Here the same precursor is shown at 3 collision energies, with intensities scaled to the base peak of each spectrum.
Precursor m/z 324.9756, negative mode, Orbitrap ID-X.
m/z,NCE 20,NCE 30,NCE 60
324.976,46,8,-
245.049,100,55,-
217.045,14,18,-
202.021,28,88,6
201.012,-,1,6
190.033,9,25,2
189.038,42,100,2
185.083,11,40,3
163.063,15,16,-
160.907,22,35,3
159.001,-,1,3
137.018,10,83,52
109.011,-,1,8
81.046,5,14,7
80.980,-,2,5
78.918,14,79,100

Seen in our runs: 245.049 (C11H9N4OS-) tops the low-energy scan, 78.918 (Br-) tops the high-energy scan.
Question: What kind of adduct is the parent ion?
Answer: [M-H]-
Question: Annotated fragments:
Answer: 245.049 C11H9N4OS-; 163.063 C7H7N4O-; 160.907 C4H2BrS-; 137.018 C6H5N2S-; 81.046 C4H5N2-; 78.918 Br-
Question: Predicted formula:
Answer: C11H11BrN4OS
Question: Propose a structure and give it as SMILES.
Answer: CC(=NNC(=O)c1cc(C)[nH]n1)c1ccc(Br)s1
